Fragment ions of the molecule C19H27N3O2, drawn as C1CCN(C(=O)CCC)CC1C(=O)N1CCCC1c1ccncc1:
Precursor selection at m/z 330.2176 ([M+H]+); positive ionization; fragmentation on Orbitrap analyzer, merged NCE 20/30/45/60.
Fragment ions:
high (>30%)	84.080 [C5H10N+], 112.076 [C6H10NO+], 149.107 [C9H13N2+], 182.118 [C10H16NO2+], 260.176 [C15H22N3O+], 330.218 [C19H28N3O2+]
mid (5-30%)	56.049 [C3H6N+], 69.070 [C5H9+], 70.065 [C4H8N+], 80.049 [C5H6N+], 130.065 [C9H8N+], 132.081 [C9H10N+], 148.099 [C9H12N2+], 154.123 [C9H16NO+]
low (<5%)	41.038 [C3H5+], 71.049 [C4H7O+], 161.107 [C10H13N2+], 231.149 [C14H19N2O+]
